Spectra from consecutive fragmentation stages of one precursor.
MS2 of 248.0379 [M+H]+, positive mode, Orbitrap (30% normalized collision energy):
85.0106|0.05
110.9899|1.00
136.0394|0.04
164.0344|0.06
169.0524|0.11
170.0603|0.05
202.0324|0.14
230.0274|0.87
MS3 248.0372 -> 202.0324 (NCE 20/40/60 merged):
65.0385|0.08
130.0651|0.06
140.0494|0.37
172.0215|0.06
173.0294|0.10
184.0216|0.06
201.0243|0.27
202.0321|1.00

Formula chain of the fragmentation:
C12H10NO3S+ -(CH2O2)-> C11H8NOS+
What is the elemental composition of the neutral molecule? C12H9NO3S. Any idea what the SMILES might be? O=C(O)c1cccc(NC(=O)c2cccs2)c1.
